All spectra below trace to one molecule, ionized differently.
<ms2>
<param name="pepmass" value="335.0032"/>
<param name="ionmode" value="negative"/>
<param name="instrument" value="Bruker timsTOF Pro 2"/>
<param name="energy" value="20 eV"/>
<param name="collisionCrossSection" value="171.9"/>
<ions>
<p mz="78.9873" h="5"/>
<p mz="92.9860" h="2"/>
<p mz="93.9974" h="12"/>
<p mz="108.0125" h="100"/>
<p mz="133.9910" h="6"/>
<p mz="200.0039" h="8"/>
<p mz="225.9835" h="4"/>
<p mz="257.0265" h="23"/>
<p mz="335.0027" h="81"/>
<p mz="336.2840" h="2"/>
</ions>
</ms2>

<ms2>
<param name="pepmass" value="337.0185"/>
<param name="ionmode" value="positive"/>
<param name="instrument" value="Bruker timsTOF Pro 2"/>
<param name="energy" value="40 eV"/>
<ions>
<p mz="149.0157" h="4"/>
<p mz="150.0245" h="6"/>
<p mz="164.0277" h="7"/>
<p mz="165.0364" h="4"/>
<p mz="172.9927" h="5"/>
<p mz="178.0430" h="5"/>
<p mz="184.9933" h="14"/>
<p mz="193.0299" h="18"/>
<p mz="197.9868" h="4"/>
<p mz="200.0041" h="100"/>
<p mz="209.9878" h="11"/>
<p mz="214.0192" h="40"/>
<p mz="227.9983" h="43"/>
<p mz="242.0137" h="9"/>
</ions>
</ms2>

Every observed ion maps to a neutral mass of 336.0105 from 335.0032 as [M-H]-; 336.0112 from 337.0185 as [M+H]+.
Question: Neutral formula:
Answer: C12H14Cl2N2O3S
Question: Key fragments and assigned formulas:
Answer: from the [M-H]- precursor, 200.0039 C9H8Cl2N-, 133.9910 C3H4NO3S-, 108.0125 C2H6NO2S-, 93.9974 CH4NO2S-, 78.9873 CH3O2S-
Question: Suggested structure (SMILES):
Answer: CNS(=O)(=O)CC(=O)N1CCc2cc(Cl)cc(Cl)c2C1
